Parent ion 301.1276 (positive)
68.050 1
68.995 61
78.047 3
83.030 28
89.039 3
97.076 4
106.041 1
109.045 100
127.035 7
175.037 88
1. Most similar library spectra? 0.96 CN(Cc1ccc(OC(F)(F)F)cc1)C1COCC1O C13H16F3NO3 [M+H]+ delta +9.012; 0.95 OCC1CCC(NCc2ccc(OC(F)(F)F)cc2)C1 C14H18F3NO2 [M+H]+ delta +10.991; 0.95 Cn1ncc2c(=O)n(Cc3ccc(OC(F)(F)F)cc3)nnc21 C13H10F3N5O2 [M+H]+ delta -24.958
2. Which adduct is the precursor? [M+H]+
3. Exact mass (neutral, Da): 300.1198
4. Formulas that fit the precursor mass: C13H15F3N4O (+1.8 ppm), C10H25ClN4S2 (-2.0 ppm), C11H12N10O (+2.6 ppm), C16H14F2N4 (+5.6 ppm), C13H21ClN4S (+9.3 ppm); 37 CHNOPSFCl formulas within 10 ppm
5. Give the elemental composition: C13H15F3N4O
6. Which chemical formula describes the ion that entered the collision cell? C13H16F3N4O+
7. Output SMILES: CN(Cc1ccc(OC(F)(F)F)cc1)Cc1cn(C)nn1
8. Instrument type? Bruker timsTOF Pro 2
9. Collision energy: 60 eV
10. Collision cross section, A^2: 166.9
